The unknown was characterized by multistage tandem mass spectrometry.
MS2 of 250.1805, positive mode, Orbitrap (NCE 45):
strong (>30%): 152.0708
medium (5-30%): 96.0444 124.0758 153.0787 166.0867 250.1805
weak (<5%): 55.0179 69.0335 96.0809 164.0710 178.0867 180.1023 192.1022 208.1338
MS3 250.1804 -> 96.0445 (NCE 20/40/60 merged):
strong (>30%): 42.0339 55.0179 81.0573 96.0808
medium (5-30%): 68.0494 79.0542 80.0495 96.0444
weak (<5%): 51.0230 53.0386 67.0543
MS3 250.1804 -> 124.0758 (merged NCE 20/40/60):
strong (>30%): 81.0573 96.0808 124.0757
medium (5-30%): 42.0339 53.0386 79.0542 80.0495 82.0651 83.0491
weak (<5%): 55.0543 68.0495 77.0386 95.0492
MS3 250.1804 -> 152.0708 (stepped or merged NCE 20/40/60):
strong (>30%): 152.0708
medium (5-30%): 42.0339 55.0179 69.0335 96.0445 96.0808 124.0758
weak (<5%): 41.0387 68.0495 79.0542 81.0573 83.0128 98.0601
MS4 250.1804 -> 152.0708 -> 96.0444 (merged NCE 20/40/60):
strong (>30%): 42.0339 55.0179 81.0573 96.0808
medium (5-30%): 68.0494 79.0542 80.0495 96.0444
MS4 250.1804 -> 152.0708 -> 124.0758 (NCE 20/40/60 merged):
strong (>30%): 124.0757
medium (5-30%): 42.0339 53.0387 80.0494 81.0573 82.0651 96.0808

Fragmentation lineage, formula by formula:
C15H24NO2+ -(C10H18O)-> C5H6NO+
C15H24NO2+ -(C8H14O)-> C7H10NO+
C15H24NO2+ -(C7H14)-> C8H10NO2+ -(C3H4O)-> C5H6NO+
C15H24NO2+ -(C7H14)-> C8H10NO2+ -(CO)-> C7H10NO+
Question: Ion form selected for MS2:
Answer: [M+H]+
Question: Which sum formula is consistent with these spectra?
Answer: C15H23NO2
Question: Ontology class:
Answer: Pyridines and derivatives / Methylpyridines
Question: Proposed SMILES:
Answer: CCCCc1c(CC=C(C)C)[nH]c(O)c(C)c1=O
